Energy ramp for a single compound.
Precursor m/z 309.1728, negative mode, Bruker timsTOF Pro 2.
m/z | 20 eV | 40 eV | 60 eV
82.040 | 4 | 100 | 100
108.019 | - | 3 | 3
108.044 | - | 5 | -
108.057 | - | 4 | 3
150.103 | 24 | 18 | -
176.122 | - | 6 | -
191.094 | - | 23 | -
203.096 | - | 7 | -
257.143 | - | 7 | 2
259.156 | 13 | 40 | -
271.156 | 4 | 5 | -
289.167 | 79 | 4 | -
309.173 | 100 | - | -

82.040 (C3H4N3-) becomes the base peak at high energy, while 309.173 (C15H22FN4O2-) holds that role at low energy.
{"adduct": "[M-H]-", "formula": "C15H23FN4O2", "smiles": "O=C(CN1CC(F)CC1CO)Nc1ccnn1C1CCCC1"}
